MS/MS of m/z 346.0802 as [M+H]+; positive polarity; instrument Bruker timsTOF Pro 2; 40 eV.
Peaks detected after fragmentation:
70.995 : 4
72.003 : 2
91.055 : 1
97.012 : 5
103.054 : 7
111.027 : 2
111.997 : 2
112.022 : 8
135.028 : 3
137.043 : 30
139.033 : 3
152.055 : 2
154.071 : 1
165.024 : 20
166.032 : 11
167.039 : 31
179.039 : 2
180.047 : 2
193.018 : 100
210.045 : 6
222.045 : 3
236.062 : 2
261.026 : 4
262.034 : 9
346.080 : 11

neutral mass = 345.0718
candidate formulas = C12H16N3O7P (+1.0 ppm), C15H15N5OS2 (+3.2 ppm), C11H12F5N3O4 (-5.4 ppm), C10H20ClN3O6S (-9.3 ppm); 96 CHNOPSFCl formulas within 10 ppm
formula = C15H15N5OS2
smiles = Cc1nc(-c2nnc[nH]2)sc1C(=O)N1CCCC1c1ccsc1
